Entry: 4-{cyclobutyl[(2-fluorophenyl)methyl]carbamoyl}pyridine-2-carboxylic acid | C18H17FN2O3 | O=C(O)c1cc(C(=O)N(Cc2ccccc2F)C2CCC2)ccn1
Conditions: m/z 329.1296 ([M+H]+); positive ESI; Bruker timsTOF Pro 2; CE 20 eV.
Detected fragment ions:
mz:109.0450 int:63 / mz:132.0814 int:133 / mz:186.0720 int:170 / mz:200.0506 int:85 / mz:255.0941 int:48 / mz:283.1246 int:982 / mz:301.1347 int:53 / mz:311.1192 int:354 / mz:329.1302 int:999
Ion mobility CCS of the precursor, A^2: 176.1
